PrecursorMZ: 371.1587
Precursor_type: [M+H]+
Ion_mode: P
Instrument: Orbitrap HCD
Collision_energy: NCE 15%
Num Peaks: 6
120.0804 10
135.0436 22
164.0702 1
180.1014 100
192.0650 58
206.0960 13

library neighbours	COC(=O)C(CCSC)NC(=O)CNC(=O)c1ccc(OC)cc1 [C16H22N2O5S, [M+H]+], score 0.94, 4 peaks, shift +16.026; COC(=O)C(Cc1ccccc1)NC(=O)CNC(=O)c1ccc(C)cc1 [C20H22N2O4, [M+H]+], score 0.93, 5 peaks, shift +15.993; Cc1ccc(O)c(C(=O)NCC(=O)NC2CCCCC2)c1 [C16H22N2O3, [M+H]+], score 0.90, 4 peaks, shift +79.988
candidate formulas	C16H26F3O4P (-1.8 ppm), C18H21F3N2O3 (+2.7 ppm), C12H23FN4O8 (+3.9 ppm), C20H22N2O5 (-3.9 ppm), C11H24FN6O5P (-4.2 ppm); 46 CHNOPSFCl formulas within 5 ppm
formula	C20H22N2O5
diagnostic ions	135.0436 = methylenedioxybenzyl or methoxybenzoyl; 120.0804 = phenylalanine immonium
smiles	COC(=O)C(Cc1ccccc1)NC(=O)CNC(=O)c1ccc(OC)cc1
